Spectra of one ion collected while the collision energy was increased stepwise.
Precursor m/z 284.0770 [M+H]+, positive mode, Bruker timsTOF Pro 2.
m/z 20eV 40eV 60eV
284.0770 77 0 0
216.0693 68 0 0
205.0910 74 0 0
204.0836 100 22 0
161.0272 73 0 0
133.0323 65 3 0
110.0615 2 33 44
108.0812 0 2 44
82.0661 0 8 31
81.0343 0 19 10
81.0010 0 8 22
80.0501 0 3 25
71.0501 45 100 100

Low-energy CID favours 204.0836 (C9H12F2NO2+), whereas high-energy CID favours 71.0501 (C4H7O+).
- Formula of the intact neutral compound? C10H15F2NO4S
- Predicted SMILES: CS(=O)(=O)C1(C(=O)N2CC(OC(F)F)C2)CCC1
